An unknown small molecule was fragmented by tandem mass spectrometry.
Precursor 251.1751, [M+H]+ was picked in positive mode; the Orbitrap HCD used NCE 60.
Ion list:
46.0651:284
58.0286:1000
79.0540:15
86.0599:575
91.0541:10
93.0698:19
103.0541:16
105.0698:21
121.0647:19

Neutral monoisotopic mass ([M+H]+): 251.1751 - 1.0073 = 250.1678 Da
Q: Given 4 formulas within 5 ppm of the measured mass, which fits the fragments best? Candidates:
C14H22N2O2 -1.2 ppm, 100%
C9H23ClN6 +2.2 ppm, 15%
C7H19FN8O +4.9 ppm, 98%
Tie-break: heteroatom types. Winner C14H22N2O2 (-1.2 ppm, RDBE 5); runner-up C7H19FN8O needs more element kinds.
Identify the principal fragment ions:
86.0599 C4H8NO+, loss of C10H15NO
58.0286 C2H4NO+, loss of C12H19NO
46.0651 C2H8N+, loss of C12H15NO2
Candidate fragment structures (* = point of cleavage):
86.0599 *C(=O)N(C)CC
58.0286 *C(=O)N(*)C
Annotated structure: rivastigmine (C14H22N2O2), CCN(C)C(=O)Oc1cccc(C(C)N(C)C)c1
State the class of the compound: Benzenoids > Benzene and substituted derivatives > Phenoxy compounds
